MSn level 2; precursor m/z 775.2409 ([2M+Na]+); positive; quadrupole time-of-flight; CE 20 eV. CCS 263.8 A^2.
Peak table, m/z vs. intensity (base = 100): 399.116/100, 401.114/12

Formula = C19H21FN2O3S
